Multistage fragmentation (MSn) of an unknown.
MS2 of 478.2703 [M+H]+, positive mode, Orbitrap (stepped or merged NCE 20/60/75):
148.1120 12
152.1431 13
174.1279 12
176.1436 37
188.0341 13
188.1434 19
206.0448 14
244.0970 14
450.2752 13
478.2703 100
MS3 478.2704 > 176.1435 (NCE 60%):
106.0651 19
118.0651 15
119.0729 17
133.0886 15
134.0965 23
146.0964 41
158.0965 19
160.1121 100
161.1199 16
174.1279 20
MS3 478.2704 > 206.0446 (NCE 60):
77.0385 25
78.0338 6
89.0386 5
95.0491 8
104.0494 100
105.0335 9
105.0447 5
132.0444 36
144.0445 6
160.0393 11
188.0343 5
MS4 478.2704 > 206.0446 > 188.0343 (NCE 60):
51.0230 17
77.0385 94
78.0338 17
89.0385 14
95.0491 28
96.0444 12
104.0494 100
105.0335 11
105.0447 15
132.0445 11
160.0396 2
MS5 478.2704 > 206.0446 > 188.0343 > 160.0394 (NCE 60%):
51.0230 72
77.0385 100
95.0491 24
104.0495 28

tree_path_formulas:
C28H36N3O4+ -(C16H18N2O4)-> C12H18N+
State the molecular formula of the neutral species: C28H35N3O4. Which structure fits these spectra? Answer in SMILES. CC1CCN2CC34CC5(C(=O)Nc6c5ccc5c6C(=O)CC(C)(C)O5)C(C)(C)C3CC12C(=O)N4C.
